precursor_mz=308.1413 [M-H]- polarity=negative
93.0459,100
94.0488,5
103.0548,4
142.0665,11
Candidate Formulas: C12H25Cl2N5 (-0.4 ppm), C18H19N3O2 (+2.7 ppm), C8H17F2N9O2 (+4.0 ppm), C13H25FNO4P (-6.3 ppm), C15H20F5N (-9.8 ppm); 26 CHNOPSFCl formulas within 10 ppm
Formula: C18H19N3O2
Fragments: 142.0665 C10H8N-, 103.0548 C8H7-, 93.0459 C5H5N2-
Smiles: O=C(CNC(=O)c1ccc(C2CCC2)cc1)Nc1cccnc1
Instrument: Bruker timsTOF Pro 2
Collision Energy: 60 eV
Ccs: 185.9
